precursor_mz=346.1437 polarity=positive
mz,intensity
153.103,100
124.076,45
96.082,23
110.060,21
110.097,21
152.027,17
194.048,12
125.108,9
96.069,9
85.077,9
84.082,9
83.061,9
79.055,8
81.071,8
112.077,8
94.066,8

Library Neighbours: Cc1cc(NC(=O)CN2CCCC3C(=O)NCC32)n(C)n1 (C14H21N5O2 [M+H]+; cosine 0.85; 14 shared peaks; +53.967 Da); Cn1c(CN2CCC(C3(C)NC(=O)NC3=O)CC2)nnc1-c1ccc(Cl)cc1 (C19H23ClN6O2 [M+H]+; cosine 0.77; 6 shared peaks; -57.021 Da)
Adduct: [M+H]+
Neutral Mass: 345.1356
Candidate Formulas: C13H21FN5O3P (-0.5 ppm), C17H20ClN5O (+2.3 ppm), C14H26ClF2NO2S (+6.8 ppm), C18H23N3S2 (+8.9 ppm), C10H25ClN5O4P (+9.1 ppm); 63 CHNOPSFCl formulas within 10 ppm
Formula: C17H20ClN5O
Fragments: 153.103 C8H13N2O+, 124.076 C7H10NO+, 96.082 C6H10N+
Rdbe: 10
Smiles: Cn1c(CN2CCCC3C(=O)NCC32)nnc1-c1ccc(Cl)cc1
Instrument: Bruker timsTOF Pro 2
Collision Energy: 60 eV
Ccs: 186.2
